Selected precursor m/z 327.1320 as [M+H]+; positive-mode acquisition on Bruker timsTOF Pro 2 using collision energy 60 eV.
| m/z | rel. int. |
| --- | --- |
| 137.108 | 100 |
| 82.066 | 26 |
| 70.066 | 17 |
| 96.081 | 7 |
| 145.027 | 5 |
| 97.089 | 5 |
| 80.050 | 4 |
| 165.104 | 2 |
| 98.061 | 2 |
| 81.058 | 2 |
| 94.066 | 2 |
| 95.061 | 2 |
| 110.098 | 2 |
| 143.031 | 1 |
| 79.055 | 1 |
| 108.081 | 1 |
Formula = C16H17F3N2O2
Smiles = CC(C)(Oc1ccc(C(F)(F)F)cc1)C(=O)N1CC(CC#N)C1
